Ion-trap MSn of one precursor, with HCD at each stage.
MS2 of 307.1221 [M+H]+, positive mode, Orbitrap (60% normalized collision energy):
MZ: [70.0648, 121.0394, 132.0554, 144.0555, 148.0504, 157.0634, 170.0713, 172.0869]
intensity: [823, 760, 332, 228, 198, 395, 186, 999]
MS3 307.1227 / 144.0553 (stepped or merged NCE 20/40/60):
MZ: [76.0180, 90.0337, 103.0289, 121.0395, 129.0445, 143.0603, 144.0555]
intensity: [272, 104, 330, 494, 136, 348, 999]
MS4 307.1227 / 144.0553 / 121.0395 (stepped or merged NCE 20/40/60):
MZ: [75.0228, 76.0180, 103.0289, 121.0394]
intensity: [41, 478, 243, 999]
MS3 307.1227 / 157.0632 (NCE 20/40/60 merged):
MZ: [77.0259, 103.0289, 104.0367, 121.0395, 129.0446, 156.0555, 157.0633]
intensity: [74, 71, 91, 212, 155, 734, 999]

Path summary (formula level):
C14H19N4O2S+, minus C6H13NO2S gives C8H6N3+
C14H19N4O2S+, minus C5H12NO2S gives C9H7N3+
Question: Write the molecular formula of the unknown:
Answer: C14H18N4O2S
Question: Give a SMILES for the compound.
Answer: CN(C1CCN(c2ccc(C#N)cn2)C1)S(=O)(=O)C1CC1
